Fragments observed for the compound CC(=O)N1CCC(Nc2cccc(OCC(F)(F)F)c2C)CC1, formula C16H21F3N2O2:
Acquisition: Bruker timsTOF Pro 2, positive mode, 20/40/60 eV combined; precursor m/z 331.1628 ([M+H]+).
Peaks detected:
mz | Relative | ion
----- | ----- | -----
84.082 | 88 | C5H10N+
114.092 | 3 | C6H12NO+
126.092 | 100 | C7H12NO+
206.080 | 12 | C9H11F3NO+
218.080 | 19 | C10H11F3NO+
331.164 | 54 | C16H22F3N2O2+
